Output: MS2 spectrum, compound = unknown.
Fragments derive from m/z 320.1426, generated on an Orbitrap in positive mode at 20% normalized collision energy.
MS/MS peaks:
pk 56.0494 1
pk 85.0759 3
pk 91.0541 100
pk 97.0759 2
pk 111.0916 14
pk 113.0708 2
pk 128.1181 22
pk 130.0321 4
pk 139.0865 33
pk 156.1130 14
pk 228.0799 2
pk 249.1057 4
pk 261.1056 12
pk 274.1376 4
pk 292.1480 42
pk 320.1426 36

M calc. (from [M+H]+): 320.1426 - 1.0073 = 319.1353 Da
Formula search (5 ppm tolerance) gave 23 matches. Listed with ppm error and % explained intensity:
C16H21N3O2S -0.4 ppm, 100%
C13H22FN3O3S -4.0 ppm, 76%
C9H18FN9OS +4.4 ppm, 82%
C11H16F3N7O -4.8 ppm, 75%
With C16H21N3O2S, the peak at m/z 274.1376 becomes C15H20N3S+; with C9H18FN9OS it stays unassigned.
best_formula=C16H21N3O2S ppm_error=-0.4 rdbe=8
Candidate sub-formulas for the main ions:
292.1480 C15H22N3OS+, loss of carbon monoxide (CO)
139.0865 C7H11N2O+, loss of C9H11NOS
128.1181 C6H14N3+, loss of C10H8O2S
111.0916 C6H11N2+, loss of C10H11NO2S
91.0541 C7H7+, loss of C9H15N3O2S; benzyl/tropylium
Observed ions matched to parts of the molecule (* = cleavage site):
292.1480 *CN(CCN*)C1CN(C(=O)CSCc2ccccc2)C1
139.0865 *CC(C*)N1CCNC(=O)C1
91.0541 *Cc1ccccc1
Spectrum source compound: O=C1CN(C2CN(C(=O)CSCc3ccccc3)C2)CCN1, C16H21N3O2S.
Remember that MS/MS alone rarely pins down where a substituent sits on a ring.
